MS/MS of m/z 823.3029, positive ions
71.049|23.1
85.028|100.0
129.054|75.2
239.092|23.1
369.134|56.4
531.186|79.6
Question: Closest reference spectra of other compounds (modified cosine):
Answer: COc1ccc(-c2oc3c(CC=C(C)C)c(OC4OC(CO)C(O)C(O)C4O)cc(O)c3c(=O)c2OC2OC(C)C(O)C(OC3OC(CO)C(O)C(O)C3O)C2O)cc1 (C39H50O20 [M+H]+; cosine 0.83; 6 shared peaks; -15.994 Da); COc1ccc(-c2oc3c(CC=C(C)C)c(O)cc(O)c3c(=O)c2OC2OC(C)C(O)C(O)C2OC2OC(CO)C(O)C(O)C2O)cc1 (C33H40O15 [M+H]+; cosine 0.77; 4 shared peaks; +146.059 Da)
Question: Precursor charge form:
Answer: [M+H]+
Question: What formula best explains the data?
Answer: C39H50O19
Question: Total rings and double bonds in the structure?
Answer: 15
Question: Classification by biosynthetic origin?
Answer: Shikimates and Phenylpropanoids > Flavonoids
Question: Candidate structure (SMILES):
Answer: O1C(CO)C(O)C(O)C(O)C1Oc1cc(O)c2c(=O)c(OC3OC(C)C(O)C(O)C3OC3OC(C)C(O)C(O)C3O)c(-c3ccc(OC)cc3)oc2c1CC=C(C)C
Question: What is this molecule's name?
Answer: Epimedin C
Question: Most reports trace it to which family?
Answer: Berberidaceae
Question: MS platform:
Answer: Orbitrap ID-X
Question: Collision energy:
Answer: NCE 15%
